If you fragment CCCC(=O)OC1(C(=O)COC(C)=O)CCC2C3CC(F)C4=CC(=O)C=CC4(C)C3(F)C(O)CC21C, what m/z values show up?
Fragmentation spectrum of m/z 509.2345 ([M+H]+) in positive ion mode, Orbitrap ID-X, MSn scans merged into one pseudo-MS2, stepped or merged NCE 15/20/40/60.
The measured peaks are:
43.0178 16
101.0230 9
121.0647 8
202.0776 11
203.0854 21
217.1010 10
218.1089 9
227.0854 8
228.0932 10
231.0803 25
233.1323 9
243.1165 8
245.0958 15
246.1036 29
260.1195 13
261.1270 100
275.1431 6
279.1379 22
303.1379 32
321.1493 6
